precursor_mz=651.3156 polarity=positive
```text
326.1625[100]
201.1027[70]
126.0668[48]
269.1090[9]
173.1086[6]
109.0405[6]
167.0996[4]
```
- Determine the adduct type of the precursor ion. [2M+H]+
- Deduce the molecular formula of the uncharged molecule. C17H19N5O2
- Structure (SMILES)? Cn1cnc(C(=O)NC2CC(=O)N(C3CC3)C2c2cccnc2)c1
- Instrument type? Bruker timsTOF Pro 2
- Collision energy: 40 eV
- Collision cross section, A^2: 260.2
